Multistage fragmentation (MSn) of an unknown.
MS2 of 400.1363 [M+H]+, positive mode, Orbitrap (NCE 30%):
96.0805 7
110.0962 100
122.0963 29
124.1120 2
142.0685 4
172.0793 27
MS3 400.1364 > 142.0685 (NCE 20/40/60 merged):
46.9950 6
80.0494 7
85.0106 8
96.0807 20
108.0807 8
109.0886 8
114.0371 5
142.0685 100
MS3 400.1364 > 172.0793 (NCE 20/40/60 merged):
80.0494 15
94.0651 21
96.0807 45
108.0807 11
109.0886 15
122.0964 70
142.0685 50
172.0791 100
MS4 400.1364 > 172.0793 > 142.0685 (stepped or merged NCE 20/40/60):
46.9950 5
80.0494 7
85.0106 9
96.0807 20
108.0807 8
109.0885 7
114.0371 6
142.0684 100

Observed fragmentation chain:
C17H26N3O4S2+ -(C10H14N2O4S)-> C7H12NS+
C17H26N3O4S2+ -(C9H12N2O3S)-> C8H14NOS+ -(CH2O)-> C7H12NS+
Question: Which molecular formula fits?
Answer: C17H25N3O4S2
Question: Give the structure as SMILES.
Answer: CCNS(=O)(=O)c1ccc(C(=O)N=S2(=O)CCCC3(CCCN3)C2)cc1
